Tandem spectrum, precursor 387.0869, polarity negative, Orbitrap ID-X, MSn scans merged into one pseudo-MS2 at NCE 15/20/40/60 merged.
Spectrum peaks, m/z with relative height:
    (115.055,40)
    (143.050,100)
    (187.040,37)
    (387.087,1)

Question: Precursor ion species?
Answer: [M-H]-
Question: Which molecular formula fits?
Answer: C23H16O6
Question: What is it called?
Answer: Pamoic acid
Question: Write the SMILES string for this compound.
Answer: c1ccc2cc(C(=O)O)c(O)c(Cc3c(O)c(C(=O)O)cc4ccccc34)c2c1
